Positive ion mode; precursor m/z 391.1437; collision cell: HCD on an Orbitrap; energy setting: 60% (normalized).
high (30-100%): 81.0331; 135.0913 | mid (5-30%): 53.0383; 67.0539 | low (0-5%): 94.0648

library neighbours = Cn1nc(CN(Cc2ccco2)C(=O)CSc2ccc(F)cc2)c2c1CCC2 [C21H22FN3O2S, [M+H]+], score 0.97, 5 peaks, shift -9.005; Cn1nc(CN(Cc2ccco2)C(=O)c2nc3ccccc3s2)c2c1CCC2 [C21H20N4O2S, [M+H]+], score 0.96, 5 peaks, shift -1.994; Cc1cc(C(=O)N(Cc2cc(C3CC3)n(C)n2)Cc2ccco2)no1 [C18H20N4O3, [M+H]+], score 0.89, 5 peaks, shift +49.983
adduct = [M+H]+
formula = C18H22N4O4S
groups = sulfonamide; furan; pyrazole
smiles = Cc1noc(C)c1S(=O)(=O)N(Cc1ccco1)Cc1nn(C)c2c1CCC2
